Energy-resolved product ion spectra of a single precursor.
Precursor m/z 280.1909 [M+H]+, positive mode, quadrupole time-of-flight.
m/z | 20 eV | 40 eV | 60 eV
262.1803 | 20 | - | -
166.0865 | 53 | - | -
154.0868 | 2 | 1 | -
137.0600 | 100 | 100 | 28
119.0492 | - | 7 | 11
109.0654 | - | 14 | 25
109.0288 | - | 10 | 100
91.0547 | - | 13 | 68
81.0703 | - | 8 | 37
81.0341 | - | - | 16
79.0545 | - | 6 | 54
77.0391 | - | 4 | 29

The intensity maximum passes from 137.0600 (C8H9O2+) at low energy to 109.0288 (C6H5O2+) at high energy.
1. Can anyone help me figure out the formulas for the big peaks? 262.1803 C16H24NO2+; 166.0865 C9H12NO2+; 137.0600 C8H9O2+; 119.0492 C8H7O+; 109.0654 C7H9O+; 109.0288 C6H5O2+; 91.0547 C7H7+; 81.0703 C6H9+
2. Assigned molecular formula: C16H25NO3
3. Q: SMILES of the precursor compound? CC(C)c1ccoc1C(=O)NCC1(O)CCCC1(C)C
